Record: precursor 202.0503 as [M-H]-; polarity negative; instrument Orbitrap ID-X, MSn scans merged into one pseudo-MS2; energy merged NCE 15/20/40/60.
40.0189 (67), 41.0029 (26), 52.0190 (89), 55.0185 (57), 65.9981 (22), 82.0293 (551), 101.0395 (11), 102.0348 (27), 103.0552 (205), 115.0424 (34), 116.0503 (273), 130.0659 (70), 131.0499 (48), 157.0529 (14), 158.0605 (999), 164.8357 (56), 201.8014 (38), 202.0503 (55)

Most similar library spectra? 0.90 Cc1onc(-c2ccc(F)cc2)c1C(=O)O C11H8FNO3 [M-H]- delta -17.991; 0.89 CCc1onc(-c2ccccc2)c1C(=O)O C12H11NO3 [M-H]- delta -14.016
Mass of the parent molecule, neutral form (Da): 203.0582
Determine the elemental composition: C11H9NO3
In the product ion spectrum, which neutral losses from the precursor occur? CO2 (carbon dioxide) to 158.0605
SMILES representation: c1(C)onc(-c2ccccc2)c1C(=O)O
